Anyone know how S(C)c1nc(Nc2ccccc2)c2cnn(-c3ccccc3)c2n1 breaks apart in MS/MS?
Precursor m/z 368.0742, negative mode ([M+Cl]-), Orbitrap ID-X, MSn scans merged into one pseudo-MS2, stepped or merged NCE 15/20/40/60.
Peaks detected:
```text
332.0959,100.0 (C18H14N5S-)
316.0642,14.5 (C17H10N5S-)
286.1082,14.5 (C17H12N5-)
141.0451,57.8
117.0452,11.1
65.0141,9.1
64.0064,15.3
57.9753,12.6
```
